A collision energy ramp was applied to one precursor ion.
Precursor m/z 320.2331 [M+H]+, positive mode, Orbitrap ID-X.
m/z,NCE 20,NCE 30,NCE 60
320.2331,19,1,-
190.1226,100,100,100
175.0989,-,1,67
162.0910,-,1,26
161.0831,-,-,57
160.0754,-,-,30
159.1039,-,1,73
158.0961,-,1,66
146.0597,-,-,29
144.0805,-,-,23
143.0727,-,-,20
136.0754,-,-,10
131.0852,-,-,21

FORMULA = C18H29N3O2
SMILES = COc1c(N)ccc2c1CCCC(N1CCN(CCO)CC1)C2
